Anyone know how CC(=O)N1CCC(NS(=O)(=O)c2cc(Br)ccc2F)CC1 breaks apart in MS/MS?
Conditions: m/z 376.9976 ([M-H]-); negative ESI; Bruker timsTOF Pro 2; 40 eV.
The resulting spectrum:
Small (below 5%): m/z 231.908, 251.914, 286.953
Medium (5-30%): m/z 221.992, 285.954, 334.987, 376.996, 168.965, 167.946, 172.942, 271.024
Large (above 30% of base peak): m/z 78.919
Ion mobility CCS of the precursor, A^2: 175.9
